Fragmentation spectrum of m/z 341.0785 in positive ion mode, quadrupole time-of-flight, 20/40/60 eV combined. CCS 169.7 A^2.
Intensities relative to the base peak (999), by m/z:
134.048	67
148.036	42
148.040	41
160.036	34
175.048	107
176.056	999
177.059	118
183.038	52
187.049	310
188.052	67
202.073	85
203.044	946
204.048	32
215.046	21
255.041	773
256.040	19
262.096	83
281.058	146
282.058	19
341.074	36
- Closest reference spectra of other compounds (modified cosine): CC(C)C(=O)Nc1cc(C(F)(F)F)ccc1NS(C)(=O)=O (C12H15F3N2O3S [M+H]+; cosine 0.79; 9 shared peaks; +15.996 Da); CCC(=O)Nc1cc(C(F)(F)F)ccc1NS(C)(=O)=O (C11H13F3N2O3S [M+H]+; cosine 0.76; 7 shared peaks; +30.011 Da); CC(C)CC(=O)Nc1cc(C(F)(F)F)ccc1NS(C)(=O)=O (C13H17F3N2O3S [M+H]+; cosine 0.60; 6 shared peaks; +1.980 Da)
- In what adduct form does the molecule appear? [M+H]+
- Neutral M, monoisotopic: 340.0705
- Assigned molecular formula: C12H15F3N2O4S
- Identify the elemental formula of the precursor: C12H16F3N2O4S+
- Loss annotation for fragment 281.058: F3H3
- Double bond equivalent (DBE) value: 5
- Which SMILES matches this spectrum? COC(C)C(=O)Nc1cc(C(F)(F)F)ccc1NS(C)(=O)=O
